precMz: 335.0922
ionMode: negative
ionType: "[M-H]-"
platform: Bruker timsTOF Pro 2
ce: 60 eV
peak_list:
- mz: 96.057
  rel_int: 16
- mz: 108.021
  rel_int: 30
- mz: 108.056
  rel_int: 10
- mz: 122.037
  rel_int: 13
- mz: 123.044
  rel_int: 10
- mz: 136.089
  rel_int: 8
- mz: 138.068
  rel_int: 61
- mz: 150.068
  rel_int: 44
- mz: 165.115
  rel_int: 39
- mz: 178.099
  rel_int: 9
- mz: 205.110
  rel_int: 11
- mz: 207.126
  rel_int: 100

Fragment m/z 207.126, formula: C10H15N4O-
How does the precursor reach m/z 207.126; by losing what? C5HClO2
Which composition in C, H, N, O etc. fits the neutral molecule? C15H17ClN4O3
Compute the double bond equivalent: 9
What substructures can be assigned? amide, piperidine, furan, pyrazole, aryl chloride
Report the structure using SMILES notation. CC(=O)Nc1c[nH]nc1C1CCCN(C(=O)c2ccc(Cl)o2)C1
